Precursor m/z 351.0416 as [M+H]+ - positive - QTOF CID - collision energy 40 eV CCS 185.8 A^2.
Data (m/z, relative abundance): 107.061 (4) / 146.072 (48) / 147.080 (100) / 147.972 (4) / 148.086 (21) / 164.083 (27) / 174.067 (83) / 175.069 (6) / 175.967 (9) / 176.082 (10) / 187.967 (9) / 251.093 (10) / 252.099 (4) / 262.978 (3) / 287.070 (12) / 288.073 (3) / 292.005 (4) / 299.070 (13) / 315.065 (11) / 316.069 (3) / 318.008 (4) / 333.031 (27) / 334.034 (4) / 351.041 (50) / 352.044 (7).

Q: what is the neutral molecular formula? C15H12Cl2N4O2. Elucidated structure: Cc1nn(C)c2ncc(C(=O)Nc3cc(Cl)c(Cl)cc3O)cc12.
